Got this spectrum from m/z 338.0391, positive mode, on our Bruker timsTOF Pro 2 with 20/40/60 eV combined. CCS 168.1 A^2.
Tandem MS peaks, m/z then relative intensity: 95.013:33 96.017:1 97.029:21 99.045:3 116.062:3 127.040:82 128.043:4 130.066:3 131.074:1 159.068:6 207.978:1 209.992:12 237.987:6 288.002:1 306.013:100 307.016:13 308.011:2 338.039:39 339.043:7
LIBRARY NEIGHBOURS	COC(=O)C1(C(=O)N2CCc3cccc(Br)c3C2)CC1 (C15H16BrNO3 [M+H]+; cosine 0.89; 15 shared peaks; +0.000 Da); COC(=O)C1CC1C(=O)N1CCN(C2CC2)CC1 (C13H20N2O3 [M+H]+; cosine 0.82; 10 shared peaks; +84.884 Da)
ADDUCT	[M+H]+
FORMULA	C15H16BrNO3
NEUTRAL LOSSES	CH4O (methanol) to 306.013
SMILES	COC(=O)C1(C(=O)N2CCc3ccc(Br)cc3C2)CC1
